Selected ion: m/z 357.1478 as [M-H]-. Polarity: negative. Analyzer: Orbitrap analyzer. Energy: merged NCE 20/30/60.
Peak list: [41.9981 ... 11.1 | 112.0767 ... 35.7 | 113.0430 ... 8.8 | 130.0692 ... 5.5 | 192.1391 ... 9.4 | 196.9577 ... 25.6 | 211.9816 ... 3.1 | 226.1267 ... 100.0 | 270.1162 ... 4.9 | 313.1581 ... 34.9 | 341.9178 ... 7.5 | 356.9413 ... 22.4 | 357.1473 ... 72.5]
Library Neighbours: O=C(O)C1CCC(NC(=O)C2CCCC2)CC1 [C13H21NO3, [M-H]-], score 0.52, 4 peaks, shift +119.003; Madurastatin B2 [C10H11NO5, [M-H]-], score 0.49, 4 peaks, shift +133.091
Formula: C16H26N2O5S
Precursor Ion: C16H25N2O5S-
Neutral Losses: CO2 (carbon dioxide) to 313.1581
Class: Organic acids and derivatives > Carboxylic acids and derivatives > Amino acids, peptides, and analogues
Name: Cilastatin
Smiles: CC1(C)CC1C(=O)NC(=CCCCCSCC(N)C(=O)O)C(=O)O
